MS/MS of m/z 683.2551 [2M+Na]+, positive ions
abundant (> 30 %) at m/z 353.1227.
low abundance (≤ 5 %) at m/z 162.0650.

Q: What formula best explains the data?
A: C16H18N4O4
Q: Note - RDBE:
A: 10
Q: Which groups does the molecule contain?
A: urea, benzene ring
Q: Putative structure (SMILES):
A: C(=O)(NCc1nc(C2CC2)no1)NC(C)c1ccc2c(c1)OCO2
Q: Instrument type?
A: Bruker timsTOF Pro 2
Q: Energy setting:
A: 40 eV
Q: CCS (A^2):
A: 242.7
